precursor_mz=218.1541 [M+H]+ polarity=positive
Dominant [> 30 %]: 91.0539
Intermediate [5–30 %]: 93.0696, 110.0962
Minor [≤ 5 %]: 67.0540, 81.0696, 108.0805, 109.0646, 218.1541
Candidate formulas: C14H19NO (+0.7 ppm), C11H20FNO2 (-4.5 ppm)
Chemical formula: C14H19NO
Are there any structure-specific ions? 91.0539 = benzyl/tropylium
Annotation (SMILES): NC1C2CCCC2C1OCc1ccccc1
Chemical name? 7-(benzyloxy)bicyclo[3.2.0]heptan-6-amine
Instrument: Orbitrap ID-X
Collision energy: NCE 30%
